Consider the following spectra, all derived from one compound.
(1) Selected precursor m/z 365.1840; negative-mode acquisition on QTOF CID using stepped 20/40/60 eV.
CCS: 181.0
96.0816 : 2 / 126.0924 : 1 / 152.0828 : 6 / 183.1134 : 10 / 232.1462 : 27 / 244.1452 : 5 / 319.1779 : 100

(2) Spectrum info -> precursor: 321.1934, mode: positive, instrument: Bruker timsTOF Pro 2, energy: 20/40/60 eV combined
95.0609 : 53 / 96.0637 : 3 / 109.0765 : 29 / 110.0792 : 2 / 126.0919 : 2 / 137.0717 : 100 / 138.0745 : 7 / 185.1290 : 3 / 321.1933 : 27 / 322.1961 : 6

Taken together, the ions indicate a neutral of 320.1858 from 365.1840 as [M+HCOO]-, 320.1861 from 321.1934 as [M+H]+.
Determine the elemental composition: C16H24N4O3
Which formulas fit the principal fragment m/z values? from the [M+HCOO]- precursor, 319.1779 C16H23N4O3-; 244.1452 C14H18N3O-; 232.1462 C13H18N3O-; 183.1134 C9H15N2O2-; 152.0828 C7H10N3O-
What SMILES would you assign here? C1CC2(C(=O)NC)CN(C(=O)CCc3ccn(C)n3)CC2CO1
